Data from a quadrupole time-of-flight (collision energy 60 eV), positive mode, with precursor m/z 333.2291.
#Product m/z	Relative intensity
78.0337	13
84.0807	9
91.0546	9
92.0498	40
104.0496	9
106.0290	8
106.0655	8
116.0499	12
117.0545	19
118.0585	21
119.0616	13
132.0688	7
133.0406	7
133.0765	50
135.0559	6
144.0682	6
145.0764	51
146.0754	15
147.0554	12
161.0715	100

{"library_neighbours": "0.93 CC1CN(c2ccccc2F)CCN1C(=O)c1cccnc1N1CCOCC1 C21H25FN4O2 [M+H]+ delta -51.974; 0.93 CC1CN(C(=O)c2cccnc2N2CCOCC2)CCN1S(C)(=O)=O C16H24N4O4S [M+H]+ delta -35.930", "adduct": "[M+H]+", "neutral_mass": "332.2212", "candidate_formulas": "C18H28N4O2 (+1.8 ppm), C16H33N2O3P (-3.2 ppm), C13H29ClN8 (+4.4 ppm), C15H29F5N2 (-9.8 ppm); 16 CHNOPSFCl formulas within 10 ppm", "formula": "C18H28N4O2", "fragments": "161.0715 C9H9N2O+, 145.0764 C9H9N2+, 133.0765 C8H9N2+, 92.0498 C6H6N+, 78.0337 C5H4N+", "smiles": "CCC(CNC(=O)c1cccnc1N1CCOCC1)N1CCCC1"}
